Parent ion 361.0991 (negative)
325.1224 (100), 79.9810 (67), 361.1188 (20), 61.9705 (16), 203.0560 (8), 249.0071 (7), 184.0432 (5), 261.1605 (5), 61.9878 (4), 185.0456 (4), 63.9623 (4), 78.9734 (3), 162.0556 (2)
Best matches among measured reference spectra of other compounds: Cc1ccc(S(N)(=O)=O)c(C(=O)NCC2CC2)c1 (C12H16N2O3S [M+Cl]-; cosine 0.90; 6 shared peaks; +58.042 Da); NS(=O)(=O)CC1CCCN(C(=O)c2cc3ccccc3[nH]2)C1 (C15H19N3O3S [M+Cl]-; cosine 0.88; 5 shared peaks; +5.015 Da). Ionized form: [M+Cl]-. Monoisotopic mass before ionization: 326.1300. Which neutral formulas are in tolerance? C18H18F4O (+1.0 ppm), C15H22N2O4S (-1.0 ppm), C10H23ClN6O2S (+1.6 ppm), C16H23FN2S2 (+3.2 ppm), C12H23FN2O5S (-4.5 ppm); 26 CHNOPSFCl formulas within 5 ppm. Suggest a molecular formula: C15H22N2O4S. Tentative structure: Cc1cc(C(=O)NC2CCCOCC2)cc(S(N)(=O)=O)c1C. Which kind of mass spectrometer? Orbitrap ID-X, MSn scans merged into one pseudo-MS2. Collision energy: stepped or merged NCE 20/30/40/60.
